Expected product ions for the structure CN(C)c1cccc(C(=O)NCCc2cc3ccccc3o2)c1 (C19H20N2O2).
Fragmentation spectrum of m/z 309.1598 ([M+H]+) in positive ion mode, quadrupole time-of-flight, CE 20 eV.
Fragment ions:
309.161: 1.000; 165.103: 0.319; 148.076: 0.535; 145.066: 0.195; 122.097: 0.113;
120.082: 0.024; 117.071: 0.026
